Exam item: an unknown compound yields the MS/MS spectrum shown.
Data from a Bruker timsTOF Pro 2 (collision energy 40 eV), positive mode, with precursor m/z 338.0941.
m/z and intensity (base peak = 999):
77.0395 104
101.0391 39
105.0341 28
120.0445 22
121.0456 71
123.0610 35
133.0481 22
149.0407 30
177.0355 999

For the [M+H]+ case the neutral comes to 338.0941 - 1.0073 = 337.0868 Da.
Accurate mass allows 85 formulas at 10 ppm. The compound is C18H12FN3O3 (+1.6 ppm, 14 rings plus double bonds).
Interpreting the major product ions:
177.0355 C10H6FO2+, loss of C8H7N3O
123.0610 C8H8F+, loss of C10H5N3O3
121.0456 C8H6F+, loss of C10H7N3O3
101.0391 C8H5+, loss of C10H8FN3O3
Cleavage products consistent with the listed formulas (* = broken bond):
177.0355 *C(=O)c1oc2ccc(F)cc2c1C
Thus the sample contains 5-fluoro-3-methyl-N-(4-phenyl-1,2,5-oxadiazol-3-yl)-1-benzofuran-2-carboxamide (C18H12FN3O3), drawn as c12ccc(F)cc1c(C)c(C(=O)Nc1nonc1-c1ccccc1)o2.
